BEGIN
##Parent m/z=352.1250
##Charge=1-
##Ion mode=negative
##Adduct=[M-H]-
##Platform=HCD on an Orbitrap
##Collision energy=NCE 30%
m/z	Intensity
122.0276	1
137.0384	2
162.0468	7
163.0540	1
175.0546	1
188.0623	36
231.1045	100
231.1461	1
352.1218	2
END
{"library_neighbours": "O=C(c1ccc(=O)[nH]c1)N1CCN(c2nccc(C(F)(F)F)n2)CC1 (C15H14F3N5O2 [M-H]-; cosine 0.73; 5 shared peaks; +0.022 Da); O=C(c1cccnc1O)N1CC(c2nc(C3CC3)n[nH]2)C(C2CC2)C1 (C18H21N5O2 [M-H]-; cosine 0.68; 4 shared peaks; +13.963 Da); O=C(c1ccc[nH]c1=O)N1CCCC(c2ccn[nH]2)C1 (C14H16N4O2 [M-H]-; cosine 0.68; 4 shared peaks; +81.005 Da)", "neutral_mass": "353.1322", "candidate_formulas": "C13H23NO10 (+0.2 ppm), C15H20FN5O2S (+0.3 ppm), C12H21F2N5O3S (-2.9 ppm), C18H19N5OS (+3.5 ppm); 33 CHNOPSFCl formulas within 5 ppm", "formula": "C15H20FN5O2S", "fragments": "231.1045 C12H12FN4-", "groups": "sulfonamide, benzene ring, piperazine, pyrimidine, aryl fluoride", "smiles": "CC(C)NS(=O)(=O)N1CCN(c2ncnc3c(F)cccc23)CC1"}
